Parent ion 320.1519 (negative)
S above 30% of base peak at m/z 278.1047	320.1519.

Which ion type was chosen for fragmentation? [M-H]-. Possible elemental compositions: C18H19N5O (+0.7 ppm), C10H20F5N5O (+1.2 ppm), C14H24FNO6 (+1.3 ppm), C15H28FNOS2 (-1.4 ppm), C18H27NS2 (+2.1 ppm); 13 CHNOPSFCl formulas within 5 ppm. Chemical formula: C18H19N5O. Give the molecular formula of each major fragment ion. 278.1047 C15H12N5O-. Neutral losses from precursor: C3H6 (propene) to 278.1047. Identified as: 5-phenyl-N-{[1-(propan-2-yl)-1H-1,2,4-triazol-5-yl]methyl}pyridine-3-carboxamide. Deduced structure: CC(C)n1ncnc1CNC(=O)c1cncc(-c2ccccc2)c1. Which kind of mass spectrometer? Orbitrap ID-X. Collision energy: 20% (normalized).
